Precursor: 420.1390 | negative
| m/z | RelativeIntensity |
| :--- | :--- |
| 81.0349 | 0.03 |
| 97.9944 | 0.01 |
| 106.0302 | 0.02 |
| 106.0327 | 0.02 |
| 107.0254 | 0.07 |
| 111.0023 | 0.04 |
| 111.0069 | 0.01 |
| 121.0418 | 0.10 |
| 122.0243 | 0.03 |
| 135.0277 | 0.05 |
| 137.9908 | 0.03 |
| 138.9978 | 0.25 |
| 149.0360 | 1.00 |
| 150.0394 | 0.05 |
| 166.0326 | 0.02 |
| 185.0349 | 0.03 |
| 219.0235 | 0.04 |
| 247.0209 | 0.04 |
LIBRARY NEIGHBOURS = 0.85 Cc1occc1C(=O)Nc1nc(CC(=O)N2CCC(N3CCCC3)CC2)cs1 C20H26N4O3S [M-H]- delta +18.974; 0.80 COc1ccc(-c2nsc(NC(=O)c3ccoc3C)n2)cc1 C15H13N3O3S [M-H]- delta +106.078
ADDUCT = [M-H]-
FORMULA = C23H23N3O3S
RDBE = 14
GROUPS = amide; benzene ring; pyrrolidine; furan; thiazole
SMILES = Cc1occc1C(=O)Nc1nc(CC(=O)N2CCCC2C=Cc2ccccc2)cs1
INSTRUMENT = Bruker timsTOF Pro 2
COLLISION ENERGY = 60 eV
CCS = 203.7
